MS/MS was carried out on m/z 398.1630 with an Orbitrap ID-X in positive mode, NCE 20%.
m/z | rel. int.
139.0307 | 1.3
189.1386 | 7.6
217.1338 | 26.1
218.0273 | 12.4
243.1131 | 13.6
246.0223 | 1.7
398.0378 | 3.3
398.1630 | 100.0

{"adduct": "[M+H]+", "formula": "C22H24ClN3O2", "precursor_ion": "C22H25ClN3O2+", "fragments": "243.1131 C14H15N2O2+, 217.1338 C13H17N2O+, 189.1386 C12H17N2+", "name": "N-[2-(4-CHLOROPHENYL)ETHYL]-5-METHYL-6-OXO-5H,6H,6AH,7H,8H,9H,10H-PYRIDO[1,2-A]QUINOXALINE-3-CARBOXAMIDE", "smiles": "CN1C(=O)C2CCCCN2c2ccc(C(=O)NCCc3ccc(Cl)cc3)cc21"}
